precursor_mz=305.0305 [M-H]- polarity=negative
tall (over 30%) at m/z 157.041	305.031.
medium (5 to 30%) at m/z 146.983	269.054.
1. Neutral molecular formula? C15H9ClF2N2O
2. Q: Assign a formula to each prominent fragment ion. 269.054 C15H7F2N2O-; 157.041 C9H5N2O-; 146.983 C6H2ClF2-
3. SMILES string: c1cccc(CC#N)c1NC(=O)c1cc(F)c(F)cc1Cl
4. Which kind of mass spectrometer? Bruker timsTOF Pro 2
5. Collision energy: 20 eV
6. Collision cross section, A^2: 162.9
